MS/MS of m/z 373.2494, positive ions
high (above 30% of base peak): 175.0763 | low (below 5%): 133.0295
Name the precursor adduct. [M+H]+. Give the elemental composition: C22H32N2O3. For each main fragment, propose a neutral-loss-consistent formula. 175.0763 C11H11O2+, 133.0295 C8H5O2+. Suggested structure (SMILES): CC1CN(C(=O)C(C)(C)C)CC(C)N1C(=O)c1ccc2c(c1)CC(C)(C)O2. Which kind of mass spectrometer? Bruker timsTOF Pro 2. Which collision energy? 40 eV. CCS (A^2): 198.5.
